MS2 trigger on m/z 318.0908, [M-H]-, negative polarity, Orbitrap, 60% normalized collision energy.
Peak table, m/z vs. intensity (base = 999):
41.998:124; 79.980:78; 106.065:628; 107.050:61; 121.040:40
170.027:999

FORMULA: C15H17N3O3S
RDBE: 9
SMILES: Cc1ccc(S(=O)(=O)NCCNC(=O)c2ccccn2)cc1
